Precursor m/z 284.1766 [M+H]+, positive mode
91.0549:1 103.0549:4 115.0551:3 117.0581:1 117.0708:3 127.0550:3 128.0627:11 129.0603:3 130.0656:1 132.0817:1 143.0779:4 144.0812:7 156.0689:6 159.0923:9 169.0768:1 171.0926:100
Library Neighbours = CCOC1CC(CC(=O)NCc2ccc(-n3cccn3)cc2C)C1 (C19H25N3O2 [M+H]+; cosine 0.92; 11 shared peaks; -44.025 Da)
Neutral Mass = 283.1685
Candidate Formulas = C9H23ClFN7 (+2.0 ppm), C17H21N3O (+3.0 ppm), C7H22FN9S (-3.4 ppm), C7H19F2N9O (+4.5 ppm); 14 CHNOPSFCl formulas within 10 ppm
Formula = C17H21N3O
Precursor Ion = C17H22N3O+
Groups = amide; benzene ring; pyrazole
Smiles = Cc1cc(-n2cccn2)ccc1CNC(=O)C(C)C1CC1
Instrument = Bruker timsTOF Pro 2
Collision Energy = 40 eV
Ccs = 177.5
